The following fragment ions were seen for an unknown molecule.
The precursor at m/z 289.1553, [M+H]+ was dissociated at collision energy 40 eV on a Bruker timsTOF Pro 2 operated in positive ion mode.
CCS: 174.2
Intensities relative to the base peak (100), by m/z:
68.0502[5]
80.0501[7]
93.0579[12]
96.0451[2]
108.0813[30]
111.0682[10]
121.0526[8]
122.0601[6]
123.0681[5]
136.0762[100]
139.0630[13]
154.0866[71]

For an [M+H]+ ion, the uncharged species has mass 289.1553 - 1.0073 = 288.1480 Da.
Candidate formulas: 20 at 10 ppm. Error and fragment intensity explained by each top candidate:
C13H21FN2O4 -1.8 ppm, 100%
C16H20N2O3 +2.2 ppm, 100%
C11H21ClN6O +5.2 ppm, 100%
C10H21N6O2P +5.8 ppm, 100%
Candidate C16H20N2O3 preferred (+2.2 ppm, RDBE 8); candidates such as C13H21FN2O4 achieve the same coverage only with more heteroatom kinds.
Proposed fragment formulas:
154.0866 C8H12NO2+, loss of C8H9NO
139.0630 C7H9NO2+, loss of C9H12NO
136.0762 C8H10NO+, loss of C8H11NO2
121.0526 C7H7NO+, loss of C9H14NO2
111.0682 C6H9NO+, loss of C10H12NO2
108.0813 C7H10N+, loss of C9H11NO3
93.0579 C6H7N+, loss of C10H14NO3
Possible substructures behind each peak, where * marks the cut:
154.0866 *Nc1cc(OC)cc(OC)c1
136.0762 *C(=O)c1cc[nH]c1C(C)C
108.0813 *c1cc[nH]c1C(C)C
Compound: COc1cc(NC(=O)c2cc[nH]c2C(C)C)cc(OC)c1; Formula: C16H20N2O3
Isomers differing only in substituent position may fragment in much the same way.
